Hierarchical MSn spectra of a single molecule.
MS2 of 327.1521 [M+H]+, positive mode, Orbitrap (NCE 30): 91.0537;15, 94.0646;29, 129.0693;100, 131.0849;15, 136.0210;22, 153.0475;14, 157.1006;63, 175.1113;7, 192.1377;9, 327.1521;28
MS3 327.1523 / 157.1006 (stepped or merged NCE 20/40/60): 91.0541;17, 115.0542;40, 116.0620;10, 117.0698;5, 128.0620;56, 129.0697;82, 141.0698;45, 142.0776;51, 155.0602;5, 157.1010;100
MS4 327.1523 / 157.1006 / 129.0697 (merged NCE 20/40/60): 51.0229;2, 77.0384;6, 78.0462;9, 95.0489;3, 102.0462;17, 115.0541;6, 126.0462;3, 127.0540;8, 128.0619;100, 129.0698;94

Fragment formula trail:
C19H23N2OS+, minus C7H10N2OS gives C12H13+, minus C2H4 gives C10H9+
{"formula": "C19H22N2OS", "smiles": "O1CCC(CNC(=S)Nc2ccccc2)(c2ccccc2)CC1"}
